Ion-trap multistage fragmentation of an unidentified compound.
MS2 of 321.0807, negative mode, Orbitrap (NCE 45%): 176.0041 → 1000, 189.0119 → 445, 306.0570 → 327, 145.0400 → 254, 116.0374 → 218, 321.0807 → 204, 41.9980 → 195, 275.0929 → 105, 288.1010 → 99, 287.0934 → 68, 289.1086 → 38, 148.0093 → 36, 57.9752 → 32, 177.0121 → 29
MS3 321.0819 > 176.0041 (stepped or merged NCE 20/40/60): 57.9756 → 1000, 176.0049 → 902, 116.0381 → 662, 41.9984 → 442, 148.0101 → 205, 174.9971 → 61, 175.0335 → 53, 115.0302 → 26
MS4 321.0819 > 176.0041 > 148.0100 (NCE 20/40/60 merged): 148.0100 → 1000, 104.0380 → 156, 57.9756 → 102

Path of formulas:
C17H13N4OS- -(C9H9N2)-> C8H4N2OS- -(CO)-> C7H4N2S-
Adduct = [M-H]-
Formula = C17H14N4OS
Smiles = Cn1c(CSc2nc(=O)c3ccccc3[nH]2)nc2ccccc21
